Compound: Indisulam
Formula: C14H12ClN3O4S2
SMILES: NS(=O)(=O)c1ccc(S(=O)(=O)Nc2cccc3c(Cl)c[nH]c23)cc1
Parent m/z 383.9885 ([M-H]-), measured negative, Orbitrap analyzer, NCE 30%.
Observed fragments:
"m/z","I"
"77.9651","7"
"156.0121","3"
"172.0069","15"
"219.9736","32"
"241.0530","10"
"256.0638","3"
"320.0252","100"
"383.9872","2"
